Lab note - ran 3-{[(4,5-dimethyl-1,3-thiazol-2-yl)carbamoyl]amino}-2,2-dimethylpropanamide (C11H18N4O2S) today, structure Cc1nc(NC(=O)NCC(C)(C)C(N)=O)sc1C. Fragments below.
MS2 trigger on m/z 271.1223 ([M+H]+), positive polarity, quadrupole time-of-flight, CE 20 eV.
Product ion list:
MAJOR (>30%)	117.1026 [C5H13N2O+]	155.0277 [C6H7N2OS+]
MODERATE (5-30%)	100.0762 [C5H10NO+]
MINOR (<5%)	254.0960 [C11H16N3O2S+]
CCS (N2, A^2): 161.0
